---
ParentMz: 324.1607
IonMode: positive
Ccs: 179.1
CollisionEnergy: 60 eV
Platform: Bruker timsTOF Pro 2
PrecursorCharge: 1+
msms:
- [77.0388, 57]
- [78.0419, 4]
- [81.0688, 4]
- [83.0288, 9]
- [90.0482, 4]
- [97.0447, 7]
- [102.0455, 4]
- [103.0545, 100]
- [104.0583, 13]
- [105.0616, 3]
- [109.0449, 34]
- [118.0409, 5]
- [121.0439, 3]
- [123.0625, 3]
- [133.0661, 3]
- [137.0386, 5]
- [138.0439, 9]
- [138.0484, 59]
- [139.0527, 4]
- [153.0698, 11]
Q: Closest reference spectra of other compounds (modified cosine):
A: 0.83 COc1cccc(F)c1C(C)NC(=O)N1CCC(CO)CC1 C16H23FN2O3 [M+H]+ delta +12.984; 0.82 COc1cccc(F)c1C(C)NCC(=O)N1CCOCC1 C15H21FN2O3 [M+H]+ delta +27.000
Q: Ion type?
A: [M+H]+
Q: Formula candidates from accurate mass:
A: C17H22FNO4 (+0.4 ppm), C12H23ClFN5O2 (+3.1 ppm), C20H21NO3 (+4.0 ppm), C12H22F5NO3 (+4.5 ppm), C14H22N5O2P (+7.2 ppm); 30 CHNOPSFCl formulas within 10 ppm
Q: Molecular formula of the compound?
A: C17H22FNO4
Q: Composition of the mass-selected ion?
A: C17H23FNO4+
Q: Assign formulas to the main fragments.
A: 138.0484 C8H7FO+; 118.0409 C8H6O+; 109.0449 C7H6F+; 103.0545 C8H7+; 97.0447 C6H6F+; 83.0288 C5H4F+; 81.0688 C6H9+; 77.0388 C6H5+
Q: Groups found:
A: carboxylic acid, amide, methoxy, benzene ring, aryl fluoride
Q: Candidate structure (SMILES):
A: COc1ccc(F)cc1C(C)NC(=O)C1CCC(C(=O)O)CC1
Q: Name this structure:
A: (1r,4r)-4-{[1-(5-fluoro-2-methoxyphenyl)ethyl]carbamoyl}cyclohexane-1-carboxylic acid
